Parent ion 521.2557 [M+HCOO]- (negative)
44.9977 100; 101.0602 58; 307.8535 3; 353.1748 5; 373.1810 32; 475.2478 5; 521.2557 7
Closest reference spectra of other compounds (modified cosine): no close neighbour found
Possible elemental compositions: C27H37FO6 (+0.2 ppm), C18H40N2O12 (-1.3 ppm), C21H38FN4O5P (+2.3 ppm), C25H42F2O2S2 (-4.1 ppm), C14H36N8O10 (+4.3 ppm); 80 CHNOPSFCl formulas within 5 ppm
Give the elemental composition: C27H37FO6
Neutral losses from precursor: CH2O2 (formic acid from the adduct) to 475.2478
RDBE: 9
Please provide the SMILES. CCCCC(=O)OC1(C(=O)CO)C(C)CC2C3CCC4=CC(=O)C=CC4(C)C3(F)C(O)CC21C
Which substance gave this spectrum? Betamethasone valerate
Instrument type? Orbitrap ID-X
Energy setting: NCE 20
